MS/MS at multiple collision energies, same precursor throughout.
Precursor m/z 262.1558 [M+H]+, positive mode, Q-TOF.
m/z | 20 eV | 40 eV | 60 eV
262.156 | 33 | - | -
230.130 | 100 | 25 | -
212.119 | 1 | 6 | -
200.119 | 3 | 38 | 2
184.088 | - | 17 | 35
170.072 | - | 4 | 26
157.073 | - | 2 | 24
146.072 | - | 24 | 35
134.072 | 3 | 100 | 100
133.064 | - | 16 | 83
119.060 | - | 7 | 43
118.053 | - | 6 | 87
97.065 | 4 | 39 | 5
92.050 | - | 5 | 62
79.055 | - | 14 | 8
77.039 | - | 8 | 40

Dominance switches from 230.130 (C13H16N3O+) to 134.072 (C7H8N3+) across the collision energy range.
{"formula": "C14H19N3O2", "smiles": "COC1(CNc2nc3ccccc3[nH]2)CCOCC1", "name": "N-[(4-methoxyoxan-4-yl)methyl]-1H-1,3-benzodiazol-2-amine"}
